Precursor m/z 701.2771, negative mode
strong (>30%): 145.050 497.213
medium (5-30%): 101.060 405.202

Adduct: [M+HCOO]-
Neutral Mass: 656.2793
Formula: C30H44N2O14
Fragments: 497.213 C23H33N2O10-; 405.202 C21H29N2O6-; 145.050 C6H9O4-; 101.060 C5H9O2-
Name: amyloid P-IN-1
Smiles: O=C(OCOC(=O)C1CCCN1C(=O)CCCCC(=O)N1CCCC1C(=O)OCOC(=O)OC1CCOCC1)OC1CCOCC1
Instrument: Orbitrap ID-X
Collision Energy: 15% (normalized)
